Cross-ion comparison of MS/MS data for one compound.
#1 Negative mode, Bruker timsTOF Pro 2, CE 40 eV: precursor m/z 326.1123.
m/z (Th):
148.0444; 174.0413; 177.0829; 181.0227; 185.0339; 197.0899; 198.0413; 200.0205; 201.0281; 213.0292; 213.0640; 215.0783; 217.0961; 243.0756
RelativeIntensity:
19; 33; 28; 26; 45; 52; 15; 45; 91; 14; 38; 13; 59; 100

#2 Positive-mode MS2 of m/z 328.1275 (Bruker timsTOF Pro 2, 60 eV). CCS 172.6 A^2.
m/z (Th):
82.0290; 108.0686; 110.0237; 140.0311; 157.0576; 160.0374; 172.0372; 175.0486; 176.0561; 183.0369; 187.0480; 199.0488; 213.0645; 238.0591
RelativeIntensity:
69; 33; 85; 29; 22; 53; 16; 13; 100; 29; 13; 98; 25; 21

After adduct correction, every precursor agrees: 327.1196 from 326.1123 as [M-H]-, 327.1202 from 328.1275 as [M+H]+.
Top-ranked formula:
C15H16F3N3O2
Formula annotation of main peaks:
from the [M+H]+ precursor, 199.0488 C9H6F3N2+; 176.0561 C7H7F3N2+; 160.0374 C7H5F3N+; 110.0237 C5H4NO2+; 82.0290 C4H4NO+
Inferred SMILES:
c1(C(F)(F)F)ccc(NCCC)c(NC(=O)Cc2ccon2)c1
